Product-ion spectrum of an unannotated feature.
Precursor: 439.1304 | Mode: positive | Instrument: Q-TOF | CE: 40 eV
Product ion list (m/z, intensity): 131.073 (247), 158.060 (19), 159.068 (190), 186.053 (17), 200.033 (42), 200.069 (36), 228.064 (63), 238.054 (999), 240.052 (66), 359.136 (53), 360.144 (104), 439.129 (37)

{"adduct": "[M+H]+", "formula": "C21H21F3N2O3S", "smiles": "CS(=O)(=O)N1CCCc2cc(C(=O)N3CCCc4cc(C(F)(F)F)ccc43)ccc21"}
